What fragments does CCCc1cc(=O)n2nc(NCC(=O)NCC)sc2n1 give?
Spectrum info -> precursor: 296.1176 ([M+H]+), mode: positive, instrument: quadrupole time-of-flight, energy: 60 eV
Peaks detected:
**strong [> 30 %]** 68.0133 [C3H2NO+]; 83.0368; 108.0320; 109.0637; 121.0399; 137.0590; 150.0666; 155.0028; 223.0655 [C9H11N4OS+]
**medium [5–30 %]** 69.0085 [C2HN2O+]; 137.0719; 194.0260
